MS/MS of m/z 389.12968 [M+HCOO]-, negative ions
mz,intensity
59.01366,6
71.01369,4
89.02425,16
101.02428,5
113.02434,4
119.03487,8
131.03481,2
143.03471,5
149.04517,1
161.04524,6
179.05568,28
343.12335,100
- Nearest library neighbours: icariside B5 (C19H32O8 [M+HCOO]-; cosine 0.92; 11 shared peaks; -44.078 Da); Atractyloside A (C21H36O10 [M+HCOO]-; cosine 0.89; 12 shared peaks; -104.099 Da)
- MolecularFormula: C12H24O11
- Marker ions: 113.02434 = hexuronic-acid or hexose ring fragment; 59.01366 = acetate or sugar cross-ring ion
- Ontology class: Fatty acyl glycosides
- Which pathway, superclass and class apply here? Carbohydrates > Saccharides > Disaccharides
- Write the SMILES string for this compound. OC1C(CO)OC(OC(C(O)CO)C(O)C(O)CO)C(O)C1O
- What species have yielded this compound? Helianthus annuus
- Which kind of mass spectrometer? Orbitrap ID-X
- Energy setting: 20% (normalized)
